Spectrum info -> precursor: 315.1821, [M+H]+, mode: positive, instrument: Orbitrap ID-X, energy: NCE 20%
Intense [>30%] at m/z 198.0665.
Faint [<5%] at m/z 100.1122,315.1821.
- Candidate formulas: C9H24ClFN8O (+0.8 ppm), C12H25F3N4S (-1.2 ppm), C11H28Cl2N6 (-1.4 ppm), C17H22N4O2 (+1.7 ppm), C12H23ClN8 (+4.5 ppm); 14 CHNOPSFCl formulas within 5 ppm
- Give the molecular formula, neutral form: C17H22N4O2
- Key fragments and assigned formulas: 198.0665 C11H8N3O+
- What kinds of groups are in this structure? amide; alcohol; aniline nitrogen; benzene ring; pyrimidine
- SMILES: CCC(C)C(CO)NC(=O)c1ccc(Nc2ncccn2)cc1
